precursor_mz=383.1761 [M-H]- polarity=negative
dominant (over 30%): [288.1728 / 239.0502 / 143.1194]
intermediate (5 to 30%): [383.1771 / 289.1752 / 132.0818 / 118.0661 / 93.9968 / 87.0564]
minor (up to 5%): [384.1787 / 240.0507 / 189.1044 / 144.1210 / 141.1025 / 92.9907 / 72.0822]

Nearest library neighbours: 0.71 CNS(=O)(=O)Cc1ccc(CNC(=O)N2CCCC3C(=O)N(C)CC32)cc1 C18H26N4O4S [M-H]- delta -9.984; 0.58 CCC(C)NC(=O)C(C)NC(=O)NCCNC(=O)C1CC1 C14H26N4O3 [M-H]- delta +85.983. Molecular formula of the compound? C17H28N4O4S. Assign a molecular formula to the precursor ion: C17H27N4O4S-. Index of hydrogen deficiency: 6. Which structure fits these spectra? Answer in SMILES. CNS(=O)(=O)Cc1ccc(CNC(=O)N(C)CC(=O)NC(C)(C)C)cc1. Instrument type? Bruker timsTOF Pro 2. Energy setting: stepped 20/40/60 eV. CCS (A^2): 183.5.
